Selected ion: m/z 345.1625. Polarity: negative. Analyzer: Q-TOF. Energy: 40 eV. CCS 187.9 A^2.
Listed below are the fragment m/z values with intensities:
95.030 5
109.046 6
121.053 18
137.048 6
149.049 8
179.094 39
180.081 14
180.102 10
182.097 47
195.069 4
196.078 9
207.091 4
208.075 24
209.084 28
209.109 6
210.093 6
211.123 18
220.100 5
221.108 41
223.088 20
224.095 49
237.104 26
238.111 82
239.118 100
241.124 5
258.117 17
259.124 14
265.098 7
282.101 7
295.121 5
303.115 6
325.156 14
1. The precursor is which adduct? [M-H]-
2. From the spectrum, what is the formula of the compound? C19H23FN2O3
3. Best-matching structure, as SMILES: Cc1[nH]c(C(=O)N(C)Cc2ccccc2F)c(C)c1C(=O)OC(C)C
